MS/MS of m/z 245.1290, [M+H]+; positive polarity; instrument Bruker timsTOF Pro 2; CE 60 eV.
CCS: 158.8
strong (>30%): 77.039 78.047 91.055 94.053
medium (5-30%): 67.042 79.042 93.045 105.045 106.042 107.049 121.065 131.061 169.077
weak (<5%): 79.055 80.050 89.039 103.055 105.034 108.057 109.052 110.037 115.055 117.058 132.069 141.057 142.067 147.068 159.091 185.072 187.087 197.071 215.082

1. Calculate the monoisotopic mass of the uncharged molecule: 244.1212
2. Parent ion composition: C14H17N2O2+
3. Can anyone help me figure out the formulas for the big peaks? 91.055 C7H7+; 78.047 C6H6+; 77.039 C6H5+
4. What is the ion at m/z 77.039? C6H5+
5. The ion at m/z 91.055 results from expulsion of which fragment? C7H10N2O2
6. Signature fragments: 91.055 = benzyl/tropylium, 77.039 = phenyl
7. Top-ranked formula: C14H16N2O2
8. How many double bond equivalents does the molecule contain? 8
9. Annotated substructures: methoxy; aniline nitrogen; benzene ring; pyridine
10. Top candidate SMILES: COc1ccc(OC)c(CNc2cccnc2)c1
